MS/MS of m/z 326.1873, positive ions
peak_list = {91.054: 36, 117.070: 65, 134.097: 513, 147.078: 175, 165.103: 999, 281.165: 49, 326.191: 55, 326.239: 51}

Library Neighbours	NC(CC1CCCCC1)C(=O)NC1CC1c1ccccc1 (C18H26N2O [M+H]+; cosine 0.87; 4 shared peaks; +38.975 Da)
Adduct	[M+H]+
Candidate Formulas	C9H24FN9OS (-2.6 ppm), C10H25FN7O2P (+2.7 ppm), C19H23N3O2 (+3.1 ppm), C12H28FN5S2 (+9.2 ppm), C9H27N9S2 (-9.4 ppm); 27 CHNOPSFCl formulas within 10 ppm
Formula	C19H23N3O2
Neutral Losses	CH3NO (formamide (or NH3 + CO)) to 281.165
Diagnostic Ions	91.054 = benzyl/tropylium
Smiles	CNC(=O)c1ccc(NC(=O)C(N)CCc2ccccc2)c(C)c1
Instrument	Bruker timsTOF Pro 2
Collision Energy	20 eV
Ccs	185.6
